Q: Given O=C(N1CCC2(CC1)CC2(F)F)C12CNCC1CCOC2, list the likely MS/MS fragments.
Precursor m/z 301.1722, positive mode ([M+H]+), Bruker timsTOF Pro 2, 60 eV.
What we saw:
Large (>30%): 77.0398, 79.0553, 80.0505, 82.0662, 93.0583, 94.0659, 97.0658, 125.0604, 126.0919 | Medium (5-30%): 68.0508, 81.0709, 95.0501, 96.0818, 98.0970, 106.0658, 108.0816
